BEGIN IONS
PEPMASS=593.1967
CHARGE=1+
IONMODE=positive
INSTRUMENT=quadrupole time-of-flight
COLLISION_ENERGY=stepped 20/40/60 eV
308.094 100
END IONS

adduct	[2M+Na]+
formula	C13H19NO4S
fragments	308.094 C13H19NNaO4S+
